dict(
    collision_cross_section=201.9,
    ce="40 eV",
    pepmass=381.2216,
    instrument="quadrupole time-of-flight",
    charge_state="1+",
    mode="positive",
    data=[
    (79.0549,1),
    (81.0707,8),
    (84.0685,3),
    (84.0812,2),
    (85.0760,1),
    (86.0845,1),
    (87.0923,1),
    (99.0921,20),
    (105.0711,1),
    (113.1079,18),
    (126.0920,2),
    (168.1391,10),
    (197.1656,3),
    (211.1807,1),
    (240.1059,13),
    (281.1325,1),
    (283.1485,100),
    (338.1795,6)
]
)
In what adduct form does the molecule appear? [M+H]+
Formulas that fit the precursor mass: C18H26F2N6O (+1.9 ppm), C20H32N2O3S (+2.5 ppm), C17H28N6O4 (-7.6 ppm), C20H29FN2O4 (+8.4 ppm), C17H34ClFN4S (-8.8 ppm); 49 CHNOPSFCl formulas within 10 ppm
Give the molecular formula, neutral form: C20H32N2O3S
What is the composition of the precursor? C20H33N2O3S+
What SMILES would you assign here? Cc1ccc(C)c(S(=O)(=O)CCN2CCN(C(=O)CCC(C)C)CC2)c1
